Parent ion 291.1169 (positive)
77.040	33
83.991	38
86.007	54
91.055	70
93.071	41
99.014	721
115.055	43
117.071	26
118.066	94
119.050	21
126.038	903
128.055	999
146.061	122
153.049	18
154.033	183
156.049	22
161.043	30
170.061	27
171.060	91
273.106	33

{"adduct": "[M+H]+", "neutral_mass": "290.1089", "formula": "C15H18N2O2S", "diagnostic_ions": "91.055 = benzyl/tropylium, 77.040 = phenyl", "groups": "amide; alcohol; benzene ring; thiazole", "smiles": "c1ccc(CO)c(CNC(=O)c2cnc(CCC)s2)c1", "instrument": "Bruker timsTOF Pro 2", "collision_energy": "40 eV", "ccs": "173.5"}
